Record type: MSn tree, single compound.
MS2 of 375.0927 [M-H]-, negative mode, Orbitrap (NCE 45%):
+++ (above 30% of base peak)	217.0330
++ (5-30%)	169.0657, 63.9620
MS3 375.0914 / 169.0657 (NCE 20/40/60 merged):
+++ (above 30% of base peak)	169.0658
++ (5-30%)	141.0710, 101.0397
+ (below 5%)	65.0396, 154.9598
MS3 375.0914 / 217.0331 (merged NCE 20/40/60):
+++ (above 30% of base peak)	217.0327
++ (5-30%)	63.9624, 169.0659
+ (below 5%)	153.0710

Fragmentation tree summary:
C20H15N4O2S-, minus C8H6N4 gives C12H9O2S-
1. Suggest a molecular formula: C20H16N4O2S
2. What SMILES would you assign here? O=S(=O)(Nc1cc(-c2cccnc2)[nH]n1)c1cccc(-c2ccccc2)c1
